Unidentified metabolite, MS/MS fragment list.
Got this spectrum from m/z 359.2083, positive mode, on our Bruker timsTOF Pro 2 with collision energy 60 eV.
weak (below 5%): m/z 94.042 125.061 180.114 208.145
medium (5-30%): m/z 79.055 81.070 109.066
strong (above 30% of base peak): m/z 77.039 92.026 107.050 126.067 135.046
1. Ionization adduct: [M+H]+
2. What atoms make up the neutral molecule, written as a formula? C19H26N4O3
3. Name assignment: N-[(1R,2R)-2-[(1,4-dimethyl-5-oxo-4,5-dihydro-1H-1,2,4-triazol-3-yl)methyl]cyclohexyl]-3-methoxybenzamide
4. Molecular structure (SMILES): COc1cccc(C(=O)NC2CCCCC2Cc2nn(C)c(=O)n2C)c1
